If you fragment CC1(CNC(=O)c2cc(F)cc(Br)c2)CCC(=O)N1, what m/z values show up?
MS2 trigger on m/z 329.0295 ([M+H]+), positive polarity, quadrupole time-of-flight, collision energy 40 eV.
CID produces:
200.936 100% (C7H3BrFO+), 172.940 22% (C6H3BrF+), 188.953 13%, 216.948 10%, 112.076 6% (C6H10NO+)
CCS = 170.2
